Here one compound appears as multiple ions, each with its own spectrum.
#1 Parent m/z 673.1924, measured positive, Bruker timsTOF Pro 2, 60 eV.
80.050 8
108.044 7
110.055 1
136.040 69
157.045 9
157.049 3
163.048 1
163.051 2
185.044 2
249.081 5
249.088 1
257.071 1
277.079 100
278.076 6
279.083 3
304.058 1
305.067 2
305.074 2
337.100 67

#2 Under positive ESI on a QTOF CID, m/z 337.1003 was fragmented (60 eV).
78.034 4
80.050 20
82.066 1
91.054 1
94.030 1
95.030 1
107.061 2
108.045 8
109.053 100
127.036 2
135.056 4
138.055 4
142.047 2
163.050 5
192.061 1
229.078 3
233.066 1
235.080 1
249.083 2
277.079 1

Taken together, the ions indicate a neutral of 336.0926 from 673.1924 as [2M+H]+; 336.0930 from 337.1003 as [M+H]+.
Formula: C16H14F2N2O4
Fragments: from the [M+H]+ precursor, 163.050 C8H7N2O2+; 138.055 C7H8NO2+; 109.053 C6H7NO+; 108.045 C6H6NO+; 80.050 C5H6N+
Smiles: COC(=O)C(NC(=O)c1ccn(C)c(=O)c1)c1cc(F)ccc1F
